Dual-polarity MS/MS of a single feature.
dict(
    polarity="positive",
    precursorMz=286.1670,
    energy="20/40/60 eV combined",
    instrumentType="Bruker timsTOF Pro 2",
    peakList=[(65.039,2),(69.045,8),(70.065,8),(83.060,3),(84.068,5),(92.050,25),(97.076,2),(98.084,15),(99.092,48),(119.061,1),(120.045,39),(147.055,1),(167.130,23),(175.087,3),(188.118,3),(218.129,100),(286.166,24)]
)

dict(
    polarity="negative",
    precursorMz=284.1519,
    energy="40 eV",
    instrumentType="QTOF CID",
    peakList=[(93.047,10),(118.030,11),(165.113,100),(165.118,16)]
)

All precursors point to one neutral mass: 285.1597 from 286.1670 as [M+H]+; 285.1592 from 284.1519 as [M-H]-.
1. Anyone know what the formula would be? C15H19N5O
2. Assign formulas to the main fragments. from the [M-H]- precursor, 165.113 C8H13N4-, 118.030 C7H4NO-, 93.047 C5H5N2-
3. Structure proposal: CN1CCN(C(=O)Cc2cccnc2)CC1c1ncc[nH]1
